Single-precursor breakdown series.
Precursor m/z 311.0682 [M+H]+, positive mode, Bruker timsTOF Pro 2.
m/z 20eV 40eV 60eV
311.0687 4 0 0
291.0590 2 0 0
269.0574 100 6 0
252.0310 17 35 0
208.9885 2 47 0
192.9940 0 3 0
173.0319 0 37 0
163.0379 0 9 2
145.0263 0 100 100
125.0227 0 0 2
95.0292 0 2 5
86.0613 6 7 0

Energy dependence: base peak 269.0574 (C9H12F3N2O2S+) at low CE -> 145.0263 (C7H4F3+) at high CE.
Peak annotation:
269.0574 C9H12F3N2O2S+; 252.0310 C9H9F3NO2S+; 208.9885 C7H4F3O2S+; 145.0263 C7H4F3+
What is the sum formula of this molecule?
C11H13F3N2O3S
Molecular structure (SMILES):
CC(=O)NCCNS(=O)(=O)c1cccc(C(F)(F)F)c1
